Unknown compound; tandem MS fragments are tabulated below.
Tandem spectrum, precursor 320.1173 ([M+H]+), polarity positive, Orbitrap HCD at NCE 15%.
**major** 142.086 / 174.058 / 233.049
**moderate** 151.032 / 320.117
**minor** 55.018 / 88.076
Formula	C14H17N5O2S
Smiles	O=C(CCSc1nnnn1-c1ccccc1)N1CCOCC1
